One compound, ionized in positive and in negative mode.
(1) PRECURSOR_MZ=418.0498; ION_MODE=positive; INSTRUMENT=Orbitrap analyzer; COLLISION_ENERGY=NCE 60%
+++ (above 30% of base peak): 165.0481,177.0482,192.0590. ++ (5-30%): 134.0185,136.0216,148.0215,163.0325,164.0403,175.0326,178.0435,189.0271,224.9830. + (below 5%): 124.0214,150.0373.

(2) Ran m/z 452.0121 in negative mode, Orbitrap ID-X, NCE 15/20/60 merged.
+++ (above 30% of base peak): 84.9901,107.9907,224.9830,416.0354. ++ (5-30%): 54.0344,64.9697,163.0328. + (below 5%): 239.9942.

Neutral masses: 417.0425 from 418.0498 as [M+H]+; 417.0427 from 452.0121 as [M+Cl]-.
Question: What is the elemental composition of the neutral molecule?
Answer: C16H14F3N3O3S2
Question: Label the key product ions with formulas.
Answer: from the [M+Cl]- precursor, 416.0354 C16H13F3N3O3S2-; 84.9901 CF3O-; 64.9697 HO2S-
Question: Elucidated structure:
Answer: Cn1nc(-c2cccs2)cc1CNS(=O)(=O)c1ccc(OC(F)(F)F)cc1
